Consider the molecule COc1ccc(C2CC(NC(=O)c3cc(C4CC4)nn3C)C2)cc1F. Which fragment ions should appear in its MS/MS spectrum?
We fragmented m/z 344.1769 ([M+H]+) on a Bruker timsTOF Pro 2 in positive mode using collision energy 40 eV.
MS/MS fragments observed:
| m/z | rel. int. | ion |
|---|---|---|
| 344.1781 | 10 | C19H23FN3O2+ |
| 192.1140 | 100 |  |
| 179.0882 | 10 | C11H12FO+ |
| 166.0987 | 6 |  |
| 165.1031 | 3 |  |
| 164.1193 | 9 |  |
| 164.0829 | 19 |  |
| 164.0640 | 7 |  |
| 153.0720 | 4 | C9H10FO+ |
| 149.0722 | 42 |  |
| 148.0688 | 5 | C10H9F+ |
| 147.0613 | 5 | C10H8F+ |
| 139.0564 | 6 | C8H8FO+ |
| 138.0669 | 3 |  |
| 123.0923 | 42 |  |
| 123.0582 | 3 |  |
| 121.0769 | 3 |  |
| 109.0768 | 2 |  |
| 109.0445 | 6 | C7H6F+ |
| 95.0610 | 22 |  |
Ion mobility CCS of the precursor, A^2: 198.7
